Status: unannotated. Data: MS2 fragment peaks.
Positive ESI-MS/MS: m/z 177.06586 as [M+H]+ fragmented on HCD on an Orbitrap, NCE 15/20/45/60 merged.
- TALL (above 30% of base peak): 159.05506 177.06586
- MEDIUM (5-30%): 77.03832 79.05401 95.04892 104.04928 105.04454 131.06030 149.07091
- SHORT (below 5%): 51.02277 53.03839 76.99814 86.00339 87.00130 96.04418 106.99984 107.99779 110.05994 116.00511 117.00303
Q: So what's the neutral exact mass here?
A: 176.0586
Q: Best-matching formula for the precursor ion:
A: C9H9N2O2+
Q: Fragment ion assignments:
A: 159.05506 C9H7N2O+, 149.07091 C8H9N2O+, 131.06030 C8H7N2+
Q: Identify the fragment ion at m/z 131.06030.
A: C8H7N2+
Q: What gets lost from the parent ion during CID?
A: H2O (water) to 159.05506, CO (carbon monoxide) to 149.07091, CH2O2 (formic acid (or H2O + CO)) to 131.06030
Q: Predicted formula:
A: C9H8N2O2
Q: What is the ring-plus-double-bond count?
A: 7
Q: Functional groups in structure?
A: carboxylic acid, pyridine, imidazole
Q: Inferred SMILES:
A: Cc1ccn2cnc(C(=O)O)c2c1
Q: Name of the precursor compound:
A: 7-methylimidazo[1,5-a]pyridine-1-carboxylic acid
